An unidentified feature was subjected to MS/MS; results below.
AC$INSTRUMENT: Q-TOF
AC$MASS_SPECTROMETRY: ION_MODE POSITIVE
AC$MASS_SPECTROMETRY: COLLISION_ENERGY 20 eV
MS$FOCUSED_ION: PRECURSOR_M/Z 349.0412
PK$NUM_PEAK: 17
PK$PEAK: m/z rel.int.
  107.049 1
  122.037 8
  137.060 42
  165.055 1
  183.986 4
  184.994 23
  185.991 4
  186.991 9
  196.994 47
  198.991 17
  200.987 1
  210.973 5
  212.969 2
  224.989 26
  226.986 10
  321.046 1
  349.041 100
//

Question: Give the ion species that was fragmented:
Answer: [M+H]+
Question: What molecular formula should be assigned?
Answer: C16H13ClN2O3S
Question: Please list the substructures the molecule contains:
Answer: amide, methoxy, benzene ring, thiazole, aryl chloride
Question: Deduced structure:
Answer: COc1ccccc1OCC(=O)Nc1nc2ccc(Cl)cc2s1
